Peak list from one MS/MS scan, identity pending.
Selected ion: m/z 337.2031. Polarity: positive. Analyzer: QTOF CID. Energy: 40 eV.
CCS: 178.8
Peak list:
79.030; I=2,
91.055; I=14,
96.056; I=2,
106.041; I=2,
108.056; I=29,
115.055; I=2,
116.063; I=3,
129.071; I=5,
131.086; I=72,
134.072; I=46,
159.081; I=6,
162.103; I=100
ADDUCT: [M+H]+
FORMULA: C20H24N4O
SMILES: CC1(c2ccccc2C(=O)NC2CCCN(c3ncccn3)C2)CC1
NAME: 2-(1-methylcyclopropyl)-N-[1-(pyrimidin-2-yl)piperidin-3-yl]benzamide
